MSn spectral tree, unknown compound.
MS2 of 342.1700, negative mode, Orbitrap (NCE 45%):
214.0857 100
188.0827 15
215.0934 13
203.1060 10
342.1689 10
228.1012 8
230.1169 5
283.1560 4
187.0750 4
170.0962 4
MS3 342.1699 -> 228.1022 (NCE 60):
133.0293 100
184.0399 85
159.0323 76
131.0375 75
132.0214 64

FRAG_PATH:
C20H24NO4- -(C6H10O2)-> C14H14NO2-
{"adduct": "[M-H]-", "formula": "C20H25NO4", "smiles": "O(C)c1ccc(C2(C#N)CCC(C(=O)O)CC2)cc1OC1CCCC1", "name": "Cilomilast"}
